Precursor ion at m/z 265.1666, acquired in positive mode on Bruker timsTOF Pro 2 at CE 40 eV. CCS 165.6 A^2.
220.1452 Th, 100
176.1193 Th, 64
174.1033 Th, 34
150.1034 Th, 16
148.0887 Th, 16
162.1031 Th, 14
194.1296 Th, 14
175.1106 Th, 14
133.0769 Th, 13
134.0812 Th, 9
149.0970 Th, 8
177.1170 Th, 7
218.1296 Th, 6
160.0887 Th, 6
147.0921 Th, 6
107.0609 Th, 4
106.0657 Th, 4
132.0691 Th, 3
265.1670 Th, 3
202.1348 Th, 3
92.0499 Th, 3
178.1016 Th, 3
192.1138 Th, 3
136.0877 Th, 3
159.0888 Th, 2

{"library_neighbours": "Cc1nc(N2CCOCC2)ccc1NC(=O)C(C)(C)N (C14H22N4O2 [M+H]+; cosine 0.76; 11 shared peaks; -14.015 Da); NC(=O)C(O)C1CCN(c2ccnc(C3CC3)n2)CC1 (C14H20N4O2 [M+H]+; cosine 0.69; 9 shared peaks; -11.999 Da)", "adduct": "[M+H]+", "formula": "C13H20N4O2", "neutral_losses": "CH3NO (formamide (or NH3 + CO)) to 220.1452", "smiles": "Cc1nc(N2CCOCC2)ccc1NC(=O)C(C)N", "name": "(2S)-2-amino-N-[2-methyl-6-(morpholin-4-yl)pyridin-3-yl]propanamide"}
